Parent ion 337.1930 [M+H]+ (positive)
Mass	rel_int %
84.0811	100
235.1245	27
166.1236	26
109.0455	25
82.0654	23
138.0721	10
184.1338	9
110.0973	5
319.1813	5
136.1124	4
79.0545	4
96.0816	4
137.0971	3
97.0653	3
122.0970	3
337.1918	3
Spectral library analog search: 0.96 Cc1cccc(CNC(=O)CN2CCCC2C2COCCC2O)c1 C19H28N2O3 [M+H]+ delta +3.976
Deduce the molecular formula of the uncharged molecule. C18H25FN2O3
Note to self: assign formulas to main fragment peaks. 235.1245 C13H16FN2O+; 138.0721 C8H9FN+; 109.0455 C7H6F+; 84.0811 C5H10N+; 82.0654 C5H8N+
What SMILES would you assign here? O=C(CN1CCCC1C1COCCC1O)NCc1ccccc1F
Instrument: Bruker timsTOF Pro 2
CE: 40 eV
Collision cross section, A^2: 179.8
